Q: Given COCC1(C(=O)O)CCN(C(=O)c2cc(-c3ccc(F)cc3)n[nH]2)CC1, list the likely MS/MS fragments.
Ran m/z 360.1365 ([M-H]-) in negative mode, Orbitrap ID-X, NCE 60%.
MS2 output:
{40.0188 14% C2H2N-, 41.9981 35% CNO-, 65.0141 7% C3HN2-, 100.0188 7%, 120.0251 37%, 141.0453 15% C9H5N2-, 161.0515 100% C9H6FN2-, 204.0574 18% C10H7FN3O-, 216.0576 2% C11H7FN3O-, 284.1201 15% C16H15FN3O-}
